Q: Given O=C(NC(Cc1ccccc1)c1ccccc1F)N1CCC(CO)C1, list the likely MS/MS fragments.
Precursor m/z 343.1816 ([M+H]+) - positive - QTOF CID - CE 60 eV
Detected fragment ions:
m/z 178.0773 / 100 | 121.0451 / 81 | 103.0548 / 75 | 183.0612 / 71 | 179.0857 / 70 | 101.0390 / 69 | 184.0682 / 57 | 77.0390 / 20 | 84.0806 / 19 | 197.0768 / 18 | 102.0909 / 17 | 196.0685 / 11.
CCS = 180.5
